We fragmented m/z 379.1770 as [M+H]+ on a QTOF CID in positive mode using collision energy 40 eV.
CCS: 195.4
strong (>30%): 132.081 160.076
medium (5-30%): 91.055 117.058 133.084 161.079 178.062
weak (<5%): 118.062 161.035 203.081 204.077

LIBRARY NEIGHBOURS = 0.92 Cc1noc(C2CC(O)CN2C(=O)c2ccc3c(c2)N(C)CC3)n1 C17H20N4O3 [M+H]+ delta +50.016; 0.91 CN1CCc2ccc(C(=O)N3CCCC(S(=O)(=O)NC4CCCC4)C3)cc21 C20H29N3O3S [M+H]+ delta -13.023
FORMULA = C21H22N4O3
FRAGMENTS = 178.062 C8H8N3O2+, 160.076 C10H10NO+, 132.081 C9H10N+, 117.058 C8H7N+, 91.055 C7H7+
DIAGNOSTIC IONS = 91.055 = benzyl/tropylium
SMILES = Cc1cc(C(=O)NCCN2C(=O)Cc3ccccc32)c2c(C(C)C)noc2n1
